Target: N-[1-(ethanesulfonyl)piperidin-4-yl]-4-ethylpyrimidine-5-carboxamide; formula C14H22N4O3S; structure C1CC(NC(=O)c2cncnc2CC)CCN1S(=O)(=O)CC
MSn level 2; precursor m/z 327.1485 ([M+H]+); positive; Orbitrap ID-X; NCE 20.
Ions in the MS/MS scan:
high (30-100%)	135.0552 [C7H7N2O+] / 327.1483 [C14H23N4O3S+]
mid (5-30%)	176.0741 [C7H14NO2S+] / 193.1005 [C7H17N2O2S+]
low (0-5%)	84.0807 [C5H10N+] / 122.0269 [C3H8NO2S+]
